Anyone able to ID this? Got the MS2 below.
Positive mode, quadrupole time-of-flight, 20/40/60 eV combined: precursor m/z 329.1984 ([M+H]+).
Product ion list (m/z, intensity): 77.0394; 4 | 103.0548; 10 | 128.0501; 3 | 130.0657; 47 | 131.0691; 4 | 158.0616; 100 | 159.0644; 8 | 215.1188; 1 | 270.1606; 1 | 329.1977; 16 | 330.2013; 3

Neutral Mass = 328.1899
Formula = C18H24N4O2
Rdbe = 9
Groups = amide, tertiary amine, benzene ring, indole
Name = N-methyl-2-[4-(1-methyl-1H-indole-4-carbonyl)-1,4-diazepan-1-yl]acetamide
Smiles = CNC(=O)CN1CCCN(C(=O)c2cccc3c2ccn3C)CC1
